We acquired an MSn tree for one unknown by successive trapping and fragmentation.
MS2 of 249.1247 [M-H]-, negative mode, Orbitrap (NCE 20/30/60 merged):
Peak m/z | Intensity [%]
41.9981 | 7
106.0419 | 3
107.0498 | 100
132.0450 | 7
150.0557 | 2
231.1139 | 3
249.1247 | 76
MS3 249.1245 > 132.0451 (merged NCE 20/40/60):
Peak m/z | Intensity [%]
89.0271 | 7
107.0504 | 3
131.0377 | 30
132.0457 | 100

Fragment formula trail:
C13H17N2O3- -(C5H11NO2)-> C8H6NO-
Question: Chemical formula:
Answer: C13H18N2O3
Question: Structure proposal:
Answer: Cc1cc(C(=O)NCCCCC(N)=O)ccc1O
